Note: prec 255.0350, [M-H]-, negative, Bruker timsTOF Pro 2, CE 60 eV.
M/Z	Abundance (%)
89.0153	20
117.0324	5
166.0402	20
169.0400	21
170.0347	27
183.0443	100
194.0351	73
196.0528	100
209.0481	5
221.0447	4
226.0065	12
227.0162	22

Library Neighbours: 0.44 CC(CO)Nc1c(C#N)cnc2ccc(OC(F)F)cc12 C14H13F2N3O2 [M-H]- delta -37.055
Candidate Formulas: C12H8N4OS (+1.5 ppm), C11H13ClN2OS (-5.6 ppm), C14H9ClN2O (+7.6 ppm); 30 CHNOPSFCl formulas within 10 ppm
Formula: C12H8N4OS
Smiles: O=c1[nH]c(C=Cc2cncs2)nc2cnccc12
